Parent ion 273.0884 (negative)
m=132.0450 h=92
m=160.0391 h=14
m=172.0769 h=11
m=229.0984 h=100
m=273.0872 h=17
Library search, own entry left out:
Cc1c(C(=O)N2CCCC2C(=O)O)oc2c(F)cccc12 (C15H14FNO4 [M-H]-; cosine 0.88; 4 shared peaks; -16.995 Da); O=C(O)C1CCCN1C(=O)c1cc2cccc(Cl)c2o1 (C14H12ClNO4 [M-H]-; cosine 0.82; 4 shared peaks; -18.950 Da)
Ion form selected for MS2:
[M-H]-
Which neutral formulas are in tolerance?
C14H14N2O4 (+1.2 ppm), C10H21F2O2PS (-4.1 ppm), C17H13F3 (-4.6 ppm), C11H21ClF2OS (-4.7 ppm), C7H19N2O7P (+9.8 ppm); 33 CHNOPSFCl formulas within 10 ppm
Based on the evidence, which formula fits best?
C14H14N2O4
Determine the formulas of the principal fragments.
229.0984 C13H13N2O2-; 160.0391 C9H6NO2-; 132.0450 C8H6NO-
Predicted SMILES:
Cc1ccc2oc(C(=O)N3CCCC3C(=O)O)cc2n1
Instrument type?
Bruker timsTOF Pro 2
Collision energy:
20 eV
Collision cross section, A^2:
175.6
